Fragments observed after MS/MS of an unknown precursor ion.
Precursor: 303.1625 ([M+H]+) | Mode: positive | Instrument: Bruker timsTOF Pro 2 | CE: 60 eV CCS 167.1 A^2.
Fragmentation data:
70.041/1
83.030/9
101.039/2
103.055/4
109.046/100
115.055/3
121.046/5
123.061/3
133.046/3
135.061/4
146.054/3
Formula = C16H19FN4O
Name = N-{[1-(4-fluorophenyl)cyclobutyl]methyl}-2-(1H-1,2,4-triazol-1-yl)propanamide
Smiles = CC(C(=O)NCC1(c2ccc(F)cc2)CCC1)n1cncn1
